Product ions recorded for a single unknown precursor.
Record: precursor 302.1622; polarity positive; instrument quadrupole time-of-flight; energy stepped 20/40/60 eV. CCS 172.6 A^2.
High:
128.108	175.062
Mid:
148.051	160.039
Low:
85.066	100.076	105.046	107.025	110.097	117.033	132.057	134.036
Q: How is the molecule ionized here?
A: [M+H]+
Q: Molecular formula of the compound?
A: C15H19N5O2
Q: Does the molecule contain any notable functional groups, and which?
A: urea; pyrazole; pyrimidine
Q: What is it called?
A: N-{2-methylpyrazolo[1,5-a]pyrimidin-7-yl}-5-oxa-8-azaspiro[2.6]nonane-8-carboxamide
Q: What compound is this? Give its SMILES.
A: Cc1cc2nccc(NC(=O)N3CCOCC4(CC4)C3)n2n1
